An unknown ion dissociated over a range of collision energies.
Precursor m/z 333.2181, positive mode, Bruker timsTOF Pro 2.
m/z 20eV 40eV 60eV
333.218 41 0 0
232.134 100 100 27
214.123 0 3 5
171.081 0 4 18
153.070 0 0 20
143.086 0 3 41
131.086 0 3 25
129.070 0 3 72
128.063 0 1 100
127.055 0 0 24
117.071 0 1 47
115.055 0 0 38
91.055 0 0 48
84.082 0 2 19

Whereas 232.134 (C14H18NO2+) is the most intense fragment under gentle conditions, 128.063 (C10H8+) prevails under harsh ones.
{"adduct": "[M+H]+", "fragments": "232.134 C14H18NO2+, 171.081 C12H11O+, 153.070 C12H9+, 143.086 C11H11+, 131.086 C10H11+, 129.070 C10H9+, 128.063 C10H8+, 127.055 C10H7+", "formula": "C19H28N2O3", "smiles": "CCN(CC)C(=O)C(C)N1CCC(c2ccccc2C(=O)O)CC1", "name": "2-{1-[1-(diethylcarbamoyl)ethyl]piperidin-4-yl}benzoic acid"}
